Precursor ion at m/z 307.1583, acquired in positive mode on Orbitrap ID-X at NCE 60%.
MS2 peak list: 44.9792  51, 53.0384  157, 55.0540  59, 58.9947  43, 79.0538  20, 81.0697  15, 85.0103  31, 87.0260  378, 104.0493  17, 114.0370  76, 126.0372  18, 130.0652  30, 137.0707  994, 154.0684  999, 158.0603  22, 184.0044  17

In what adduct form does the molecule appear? [M+H]+
Formula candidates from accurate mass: C13H24FN2O3P (+0.5 ppm), C15H22N4OS (-1.3 ppm), C9H21F3N4O4 (-1.5 ppm); 12 CHNOPSFCl formulas within 5 ppm
Molecular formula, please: C15H22N4OS
Precursor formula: C15H23N4OS+
Annotate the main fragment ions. 154.0684 C8H12NS+; 137.0707 C7H9N2O+; 114.0370 C5H8NS+
Candidate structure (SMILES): Cc1nc(C(C)(C)NC(=O)c2c(C)nn(C)c2C)sc1C
